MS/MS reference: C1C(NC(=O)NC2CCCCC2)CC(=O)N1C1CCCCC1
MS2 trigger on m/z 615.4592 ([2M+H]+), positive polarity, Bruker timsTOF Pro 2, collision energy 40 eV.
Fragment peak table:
100.111 6%, 101.072 3%, 143.118 3%, 166.123 52%, 183.149 40%, 308.234 100%
Collision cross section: 257.9
